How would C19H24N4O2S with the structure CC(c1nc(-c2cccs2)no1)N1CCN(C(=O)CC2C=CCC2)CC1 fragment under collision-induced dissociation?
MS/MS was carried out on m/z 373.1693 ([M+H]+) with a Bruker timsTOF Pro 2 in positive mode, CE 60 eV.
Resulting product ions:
113.108 999
67.055 531
70.066 304
84.081 221
112.076 189
98.084 137
81.070 97
84.068 64
Ion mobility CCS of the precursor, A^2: 191.7
